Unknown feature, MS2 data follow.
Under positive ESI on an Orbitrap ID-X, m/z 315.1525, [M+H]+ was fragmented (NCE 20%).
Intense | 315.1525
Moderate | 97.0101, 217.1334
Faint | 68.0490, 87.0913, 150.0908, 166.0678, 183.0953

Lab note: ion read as [M+H]+, so M = 315.1525 - 1.0073 = 314.1452 Da.
Q: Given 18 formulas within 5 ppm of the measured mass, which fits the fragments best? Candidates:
C18H22N2OS -0.2 ppm, 100%
C8H20F2N8OS +1.1 ppm, 100%
C15H20F2N2O3 +3.3 ppm, 97%
C15H23FN2O2S -3.8 ppm, 100%
C11H19FN8S +4.7 ppm, 82%
Tie-break: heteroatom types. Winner C18H22N2OS (-0.2 ppm, RDBE 9); runner-up C8H20F2N8OS needs more element kinds.
What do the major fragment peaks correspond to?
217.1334 C13H17N2O+, loss of C5H6S
97.0101 C5H5S+, loss of C13H18N2O
Structural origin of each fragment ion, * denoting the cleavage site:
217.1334 *N1CCC(NC(=O)Cc2cccc(C)c2)C1
97.0101 *Cc1ccsc1
Pretty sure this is 2-(3-methylphenyl)-N-{1-[(thiophen-3-yl)methyl]pyrrolidin-3-yl}acetamide, C18H22N2OS, SMILES Cc1cccc(CC(=O)NC2CCN(Cc3ccsc3)C2)c1.
